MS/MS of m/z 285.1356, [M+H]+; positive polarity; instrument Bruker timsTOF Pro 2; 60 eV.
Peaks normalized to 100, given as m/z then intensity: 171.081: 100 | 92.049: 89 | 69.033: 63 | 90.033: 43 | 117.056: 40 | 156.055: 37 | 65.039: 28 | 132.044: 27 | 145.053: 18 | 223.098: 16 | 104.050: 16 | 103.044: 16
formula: C15H16N4O2
smiles: Cn1ccc(NC(=O)c2cccc(NC(=O)C3CC3)c2)n1
